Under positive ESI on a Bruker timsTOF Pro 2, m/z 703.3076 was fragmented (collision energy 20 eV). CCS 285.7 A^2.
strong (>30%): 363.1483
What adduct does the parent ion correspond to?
[2M+Na]+
Based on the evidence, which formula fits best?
C20H21FN2O2
RDBE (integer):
11
